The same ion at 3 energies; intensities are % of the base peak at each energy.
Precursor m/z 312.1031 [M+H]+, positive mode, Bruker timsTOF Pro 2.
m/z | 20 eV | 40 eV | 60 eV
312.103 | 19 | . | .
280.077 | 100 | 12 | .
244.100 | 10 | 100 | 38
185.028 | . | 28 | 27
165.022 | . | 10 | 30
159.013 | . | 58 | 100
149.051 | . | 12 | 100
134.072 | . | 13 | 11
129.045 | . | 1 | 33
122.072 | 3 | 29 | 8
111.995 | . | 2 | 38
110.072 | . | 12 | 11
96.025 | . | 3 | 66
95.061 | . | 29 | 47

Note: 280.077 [C12H12ClFN5+] is the top peak at low CE, replaced by 159.013 [C6H5ClFN2+] once the energy is high.
fragments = 280.077 C12H12ClFN5+, 244.100 C12H11FN5+, 185.028 C8H7ClFN2+, 165.022 C8H6ClN2+, 159.013 C6H5ClFN2+, 149.051 C8H6FN2+, 129.045 C8H5N2+, 122.072 C6H8N3+
formula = C13H15ClFN5O
smiles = C1Cc2nc(COC)nn2CC1Nc1c(F)cncc1Cl
